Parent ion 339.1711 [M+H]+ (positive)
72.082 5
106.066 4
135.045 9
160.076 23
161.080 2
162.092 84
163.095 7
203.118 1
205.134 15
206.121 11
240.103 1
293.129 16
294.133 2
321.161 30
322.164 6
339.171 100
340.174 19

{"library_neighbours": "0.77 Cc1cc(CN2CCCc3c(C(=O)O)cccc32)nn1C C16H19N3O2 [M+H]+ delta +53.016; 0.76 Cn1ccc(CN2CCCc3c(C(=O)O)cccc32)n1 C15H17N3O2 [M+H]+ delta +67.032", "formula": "C20H22N2O3", "fragments": "321.161 C20H21N2O2+, 293.129 C18H17N2O2+, 205.134 C12H17N2O+, 162.092 C10H12NO+, 160.076 C10H10NO+, 135.045 C8H7O2+, 106.066 C7H8N+, 72.082 C4H10N+", "smiles": "CCN(Cc1ccccc1C(=O)O)C1CCN(c2ccccc2)C1=O", "instrument": "Bruker timsTOF Pro 2", "collision_energy": "20 eV", "ccs": "179.9"}
